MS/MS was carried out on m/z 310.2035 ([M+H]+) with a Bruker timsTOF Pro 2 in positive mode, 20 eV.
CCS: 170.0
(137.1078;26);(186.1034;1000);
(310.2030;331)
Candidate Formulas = C15H32FNS2 (+0.7 ppm), C18H23N5 (+2.8 ppm), C15H29F2NOS (+7.9 ppm); 15 CHNOPSFCl formulas within 10 ppm
Formula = C18H23N5
Rdbe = 10
Groups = tertiary amine; nitrile; pyridine; piperidine; pyrazole
Smiles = C(c1c(C)nn(-c2ccccn2)c1C)N1CCCC(CC#N)C1
